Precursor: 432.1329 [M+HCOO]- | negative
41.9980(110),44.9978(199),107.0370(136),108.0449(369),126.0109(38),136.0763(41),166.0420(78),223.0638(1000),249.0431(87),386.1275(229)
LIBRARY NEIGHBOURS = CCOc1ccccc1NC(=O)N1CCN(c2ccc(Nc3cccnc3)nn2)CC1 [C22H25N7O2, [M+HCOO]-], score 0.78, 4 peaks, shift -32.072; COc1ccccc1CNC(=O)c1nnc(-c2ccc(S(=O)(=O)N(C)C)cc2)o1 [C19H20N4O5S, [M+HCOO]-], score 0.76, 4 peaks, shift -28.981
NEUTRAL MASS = 387.1350
FORMULA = C20H22ClN3O3
PRECURSOR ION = C21H23ClN3O5-
SMILES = CCOc1ccccc1NC(=O)NCC1CC(=O)N(c2ccc(Cl)cc2)C1
INSTRUMENT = Orbitrap ID-X
COLLISION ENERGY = NCE 15/20/60 merged
